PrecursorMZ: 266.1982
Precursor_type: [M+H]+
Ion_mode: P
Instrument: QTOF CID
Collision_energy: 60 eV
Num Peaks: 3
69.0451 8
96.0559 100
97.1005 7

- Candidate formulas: C10H24FN5O2 (-1.8 ppm), C13H23N5O (+2.5 ppm), C11H28N3O2P (-3.7 ppm), C12H28ClN3O (-4.4 ppm), C12H27NO5 (+7.5 ppm)
- Molecular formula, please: C13H23N5O
- Substructures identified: urea
- Proposed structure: Cn1cnc(CNC(=O)N(C)C2CCCCCC2)n1
- Chemical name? 1-cycloheptyl-1-methyl-3-[(1-methyl-1H-1,2,4-triazol-3-yl)methyl]urea
